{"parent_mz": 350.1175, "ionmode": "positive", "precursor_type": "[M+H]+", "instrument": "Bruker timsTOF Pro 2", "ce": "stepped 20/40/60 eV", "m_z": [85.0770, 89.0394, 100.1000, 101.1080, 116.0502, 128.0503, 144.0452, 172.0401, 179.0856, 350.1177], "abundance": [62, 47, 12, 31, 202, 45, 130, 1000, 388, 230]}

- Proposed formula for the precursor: C16H20N3O4S+
- Peak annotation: 172.0401 C10H6NO2+; 144.0452 C9H6NO+; 128.0503 C9H6N+; 116.0502 C8H6N+; 101.1080 C5H13N2+
- Assign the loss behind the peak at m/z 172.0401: C6H14N2O2S
- Deduce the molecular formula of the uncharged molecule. C16H19N3O4S
- Substructures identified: amide, sulfonamide, benzene ring, pyridine, piperazine
- Give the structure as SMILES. CC1CN(C(=O)c2c[nH]c3ccccc3c2=O)CCN1S(C)(=O)=O
